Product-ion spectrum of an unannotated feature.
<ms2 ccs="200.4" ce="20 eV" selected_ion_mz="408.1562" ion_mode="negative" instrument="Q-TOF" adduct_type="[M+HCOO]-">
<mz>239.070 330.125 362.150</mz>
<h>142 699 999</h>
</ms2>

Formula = C21H21N3O3
Smiles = COC(=O)C(Cc1ccccc1)NC(=O)c1cnn(Cc2ccccc2)c1
